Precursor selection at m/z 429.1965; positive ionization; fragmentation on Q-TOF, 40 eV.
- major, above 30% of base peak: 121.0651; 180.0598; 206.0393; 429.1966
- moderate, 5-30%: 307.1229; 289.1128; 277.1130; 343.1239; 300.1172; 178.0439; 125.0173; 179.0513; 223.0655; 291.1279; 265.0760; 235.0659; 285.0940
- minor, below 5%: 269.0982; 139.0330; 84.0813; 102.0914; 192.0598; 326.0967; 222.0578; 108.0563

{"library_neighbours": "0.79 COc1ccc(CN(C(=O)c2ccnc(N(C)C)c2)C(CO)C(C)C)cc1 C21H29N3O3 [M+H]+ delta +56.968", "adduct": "[M+H]+", "candidate_formulas": "C13H30FN8O3PS (+2.1 ppm), C22H28N4O3S (+2.4 ppm), C19H32ClF3N2OS (+3.8 ppm); 145 CHNOPSFCl formulas within 10 ppm", "formula": "C22H28N4O3S", "precursor_ion": "C22H29N4O3S+", "fragments": "343.1239 C17H19N4O2S+; 289.1128 C14H17N4OS+; 277.1130 C13H17N4OS+; 223.0655 C9H11N4OS+; 206.0393 C9H8N3OS+; 180.0598 C8H10N3S+; 178.0439 C8H8N3S+; 121.0651 C8H9O+", "smiles": "COc1ccc(CN(C(=O)c2sc(-c3cnn(C)c3)nc2C)C(CO)C(C)C)cc1"}
